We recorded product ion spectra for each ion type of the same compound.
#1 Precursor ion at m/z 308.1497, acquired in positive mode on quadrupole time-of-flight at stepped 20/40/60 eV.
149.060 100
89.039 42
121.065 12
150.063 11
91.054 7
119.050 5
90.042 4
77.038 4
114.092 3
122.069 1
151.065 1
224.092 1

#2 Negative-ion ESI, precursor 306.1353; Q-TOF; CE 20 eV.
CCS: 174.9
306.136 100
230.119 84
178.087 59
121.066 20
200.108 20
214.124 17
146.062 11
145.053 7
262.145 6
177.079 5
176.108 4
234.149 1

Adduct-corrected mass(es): 307.1424 from 308.1497 as [M+H]+; 307.1426 from 306.1353 as [M-H]-.
Formula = C16H21NO5
Fragments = from the [M-H]- precursor, 230.119 C14H16NO2-, 214.124 C14H16NO-, 200.108 C13H14NO-, 178.087 C10H12NO2-, 121.066 C8H9O-
Name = 2-{1-[3-(methoxymethyl)phenyl]-N-(oxan-4-yl)formamido}acetic acid
Smiles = COCc1cccc(C(=O)N(CC(=O)O)C2CCOCC2)c1
